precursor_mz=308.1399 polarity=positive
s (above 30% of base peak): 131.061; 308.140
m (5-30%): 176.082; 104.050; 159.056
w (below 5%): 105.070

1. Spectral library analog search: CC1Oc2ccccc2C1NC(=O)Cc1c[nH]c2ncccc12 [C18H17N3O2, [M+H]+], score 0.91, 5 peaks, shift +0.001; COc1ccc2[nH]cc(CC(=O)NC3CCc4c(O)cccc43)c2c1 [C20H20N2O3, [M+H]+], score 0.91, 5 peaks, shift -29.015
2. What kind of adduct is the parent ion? [M+H]+
3. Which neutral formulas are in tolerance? C11H17N9S (-0.5 ppm), C18H17N3O2 (+1.8 ppm), C17H22ClNO2 (-4.2 ppm), C10H21F4N3OS (-5.0 ppm), C11H14FN9O (+6.8 ppm); 31 CHNOPSFCl formulas within 10 ppm
4. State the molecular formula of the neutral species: C18H17N3O2
5. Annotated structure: Cc1ccc2c(c1)C(NC(=O)Cc1c[nH]c3ncccc13)CO2
6. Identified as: N-(5-methyl-2,3-dihydro-1-benzofuran-3-yl)-2-{1H-pyrrolo[2,3-b]pyridin-3-yl}acetamide
7. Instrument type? Bruker timsTOF Pro 2
8. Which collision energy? stepped 20/40/60 eV
9. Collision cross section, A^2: 184.3
